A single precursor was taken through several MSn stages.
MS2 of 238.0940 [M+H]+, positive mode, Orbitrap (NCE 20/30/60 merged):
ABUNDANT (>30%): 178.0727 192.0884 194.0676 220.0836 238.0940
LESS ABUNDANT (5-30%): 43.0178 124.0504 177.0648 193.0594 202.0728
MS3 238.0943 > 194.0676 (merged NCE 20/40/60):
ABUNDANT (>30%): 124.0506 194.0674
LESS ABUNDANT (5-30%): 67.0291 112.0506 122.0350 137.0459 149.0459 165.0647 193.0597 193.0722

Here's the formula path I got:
C9H12N5O3+ -(C2H4O)-> C7H8N5O2+
Write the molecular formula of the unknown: C9H11N5O3. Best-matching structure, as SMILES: Nc1nc(=O)c2nc(C(O)C(C)O)cnc2[nH]1.
